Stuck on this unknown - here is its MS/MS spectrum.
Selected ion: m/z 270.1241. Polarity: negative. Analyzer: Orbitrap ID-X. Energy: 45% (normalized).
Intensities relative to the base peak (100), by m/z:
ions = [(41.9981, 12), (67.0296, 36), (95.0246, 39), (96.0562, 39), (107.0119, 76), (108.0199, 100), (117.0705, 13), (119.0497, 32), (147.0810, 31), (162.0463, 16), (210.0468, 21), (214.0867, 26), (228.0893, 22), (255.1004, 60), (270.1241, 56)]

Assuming [M-H]-, what neutral mass results? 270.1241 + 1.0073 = 271.1314 Da.
Entry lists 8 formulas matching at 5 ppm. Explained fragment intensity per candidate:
C12H21ClF3N -0.3 ppm, 28%
C10H18ClN7 +0.6 ppm, 69%
C15H17N3O2 -2.6 ppm, 96%
C8H14FN9O +3.1 ppm, 76%
C7H19ClFN7O -3.6 ppm, 37%
With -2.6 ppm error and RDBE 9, C15H17N3O2 fits the fragments better than the alternatives.
Here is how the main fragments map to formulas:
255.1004 C14H13N3O2-, loss of a methyl radical (CH3)
228.0893 C13H12N2O2-, loss of C2H4N
147.0810 C10H11O-, loss of C5H5N3O
119.0497 C8H7O-, loss of C7H9N3O
108.0199 C4H2N3O-, loss of C11H14O
107.0119 C4HN3O-, loss of C11H15O
96.0562 C4H6N3-, loss of C11H10O2
95.0246 C4H3N2O-, loss of C11H13NO
67.0296 C3H3N2-, loss of C12H13NO2
Suggested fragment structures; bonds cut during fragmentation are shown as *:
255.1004 *n1cc(NC(=O)c2cccc(C3CCOC3)c2)cn1
147.0810 *c1cccc(C2CCOC2)c1
108.0199 *C(=O)Nc1cnn(*)c1
107.0119 *C(=O)Nc1cnn(*)c1
These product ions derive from Cn1cc(NC(=O)c2cccc(C3CCOC3)c2)cn1, molecular formula C15H17N3O2.
